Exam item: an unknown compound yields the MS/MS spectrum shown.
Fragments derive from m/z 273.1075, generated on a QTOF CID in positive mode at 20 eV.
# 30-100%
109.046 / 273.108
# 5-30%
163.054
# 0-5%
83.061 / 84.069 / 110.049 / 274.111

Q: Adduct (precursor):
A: [M+H]+
Q: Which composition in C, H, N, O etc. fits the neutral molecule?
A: C12H17FN2O2S
Q: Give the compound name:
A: 1-[(4-fluorophenyl)methyl]-4-methanesulfonylpiperazine
Q: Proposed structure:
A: CS(=O)(=O)N1CCN(Cc2ccc(F)cc2)CC1
